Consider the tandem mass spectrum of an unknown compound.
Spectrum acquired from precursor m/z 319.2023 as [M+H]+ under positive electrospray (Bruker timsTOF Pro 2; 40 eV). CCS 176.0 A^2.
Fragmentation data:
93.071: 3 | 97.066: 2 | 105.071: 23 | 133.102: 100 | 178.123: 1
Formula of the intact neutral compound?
C18H26N2O3
Compound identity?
4-{[2-methyl-2-(4-methylphenyl)propanamido]methyl}oxane-4-carboxamide
Resolved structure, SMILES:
Cc1ccc(C(C)(C)C(=O)NCC2(C(N)=O)CCOCC2)cc1
